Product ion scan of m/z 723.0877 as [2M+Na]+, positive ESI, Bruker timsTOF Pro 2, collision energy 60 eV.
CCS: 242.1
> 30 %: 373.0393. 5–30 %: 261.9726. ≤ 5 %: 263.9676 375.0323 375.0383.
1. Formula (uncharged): C16H15ClN2O3S
2. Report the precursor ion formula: C32H30Cl2N4NaO6S2+
3. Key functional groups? carboxylic acid; amide; benzene ring; piperidine; thiazole; aryl chloride
4. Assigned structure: O=C(O)C1CCCN(C(=O)c2csc(-c3ccc(Cl)cc3)n2)C1
